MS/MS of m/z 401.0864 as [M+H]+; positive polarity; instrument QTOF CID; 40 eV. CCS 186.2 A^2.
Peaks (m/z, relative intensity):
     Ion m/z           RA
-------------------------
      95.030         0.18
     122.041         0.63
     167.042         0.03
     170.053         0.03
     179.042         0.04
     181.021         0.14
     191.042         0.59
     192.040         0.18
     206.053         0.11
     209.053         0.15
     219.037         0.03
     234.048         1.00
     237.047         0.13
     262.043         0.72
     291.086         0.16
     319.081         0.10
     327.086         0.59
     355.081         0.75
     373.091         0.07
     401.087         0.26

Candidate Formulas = C19H11F3N4O3 (+2.0 ppm), C14H12ClF3N8O (+4.1 ppm), C22H10F2N4O2 (+4.9 ppm), C14H17F4N2O5P (-5.0 ppm), C10H15ClF2N8O5 (-7.7 ppm); 236 CHNOPSFCl formulas within 10 ppm
Formula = C19H11F3N4O3
Smiles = O=C(O)CCc1nc2cc(F)c(F)cc2c2nc(=O)c(-c3ccc(F)cc3)nn12
